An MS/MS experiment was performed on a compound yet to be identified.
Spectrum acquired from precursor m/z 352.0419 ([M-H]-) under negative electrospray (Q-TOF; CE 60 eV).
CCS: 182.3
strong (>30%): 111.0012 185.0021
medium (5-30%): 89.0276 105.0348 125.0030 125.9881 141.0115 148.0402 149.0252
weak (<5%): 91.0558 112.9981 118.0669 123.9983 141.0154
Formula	C16H16ClNO4S
Smiles	COC(=O)c1ccc(S(=O)(=O)NCCc2ccccc2)cc1Cl
